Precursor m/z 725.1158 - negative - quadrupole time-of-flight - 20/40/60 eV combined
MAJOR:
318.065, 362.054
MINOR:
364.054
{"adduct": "[2M-H]-", "neutral_mass": "363.0622", "formula": "C16H14ClN3O5", "smiles": "O=C(O)c1ccc(CNC(=O)c2cc(N3CCNC3=O)ccc2Cl)o1", "name": "5-({[2-chloro-5-(2-oxoimidazolidin-1-yl)phenyl]formamido}methyl)furan-2-carboxylic acid"}
